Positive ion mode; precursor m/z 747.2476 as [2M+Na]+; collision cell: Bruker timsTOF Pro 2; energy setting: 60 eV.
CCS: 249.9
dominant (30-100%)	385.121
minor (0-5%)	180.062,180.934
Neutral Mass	362.1300
Formula	C18H22N2O4S
